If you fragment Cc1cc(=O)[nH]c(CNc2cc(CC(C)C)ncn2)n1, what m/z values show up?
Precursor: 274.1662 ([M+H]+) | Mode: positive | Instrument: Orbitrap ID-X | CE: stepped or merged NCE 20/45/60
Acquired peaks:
pk 84.0442 3,
pk 94.0524 3,
pk 95.0602 4,
pk 111.0551 4,
pk 121.0634 9,
pk 122.0711 15,
pk 124.0630 3,
pk 138.0662 2,
pk 164.1183 35,
pk 187.0742 4,
pk 214.0853 4,
pk 274.1667 100
